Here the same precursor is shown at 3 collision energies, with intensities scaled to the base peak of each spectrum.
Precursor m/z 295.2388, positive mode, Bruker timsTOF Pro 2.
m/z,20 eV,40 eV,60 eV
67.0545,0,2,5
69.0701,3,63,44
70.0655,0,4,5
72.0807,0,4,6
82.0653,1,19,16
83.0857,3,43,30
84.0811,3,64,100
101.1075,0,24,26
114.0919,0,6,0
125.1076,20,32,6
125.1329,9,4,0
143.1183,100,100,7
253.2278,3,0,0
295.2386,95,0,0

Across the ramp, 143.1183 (C7H15N2O+) is the base peak at the low end and 84.0811 (C5H10N+) at the high end.
ADDUCT	[M+H]+
FRAGMENTS	143.1183 C7H15N2O+; 125.1076 C7H13N2+; 101.1075 C5H13N2+; 84.0811 C5H10N+; 83.0857 C6H11+; 82.0653 C5H8N+; 69.0701 C5H9+
FORMULA	C17H30N2O2
SMILES	CC(=O)NCC1CCN(C(=O)C2CCC(C(C)C)CC2)C1
